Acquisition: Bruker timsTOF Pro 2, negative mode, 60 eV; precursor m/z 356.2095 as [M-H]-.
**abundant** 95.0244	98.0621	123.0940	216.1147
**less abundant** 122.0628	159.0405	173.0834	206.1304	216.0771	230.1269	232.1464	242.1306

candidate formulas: C11H29ClFN9O (0.0 ppm), C19H27N5O2 (+0.8 ppm), C14H30F3N5S (-1.8 ppm), C18H32ClN3O2 (-4.3 ppm); 29 CHNOPSFCl formulas within 10 ppm
formula: C19H27N5O2
name: 1-(3-tert-butyl-1H-pyrazole-5-carbonyl)-2-(5-cyclobutyl-1,3,4-oxadiazol-2-yl)piperidine
smiles: CC(C)(C)c1cc(C(=O)N2CCCCC2c2nnc(C3CCC3)o2)[nH]n1
